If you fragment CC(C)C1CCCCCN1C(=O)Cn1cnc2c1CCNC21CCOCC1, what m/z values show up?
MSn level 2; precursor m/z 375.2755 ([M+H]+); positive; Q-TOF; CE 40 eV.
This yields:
140.1444 10 C9H18N+
316.2397 33 C19H30N3O+
328.2399 9 C20H30N3O+
345.2664 3 C20H33N4O+
346.2497 100 C20H32N3O2+
358.2511 7 C21H32N3O2+
375.2773 23 C21H35N4O2+
Ion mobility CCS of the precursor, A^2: 197.0
